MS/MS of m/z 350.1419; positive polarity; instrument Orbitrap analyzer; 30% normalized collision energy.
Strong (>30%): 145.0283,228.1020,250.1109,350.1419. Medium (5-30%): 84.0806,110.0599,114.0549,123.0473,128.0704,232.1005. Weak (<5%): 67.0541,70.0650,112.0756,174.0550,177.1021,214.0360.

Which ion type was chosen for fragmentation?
[M+H]+
Molecular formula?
C18H23NO4S
In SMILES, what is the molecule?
CC(C)CS(=O)(=O)C1CCCN(C(=O)c2cc3ccccc3o2)C1
Substance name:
1-(1-benzofuran-2-carbonyl)-3-(2-methylpropanesulfonyl)piperidine
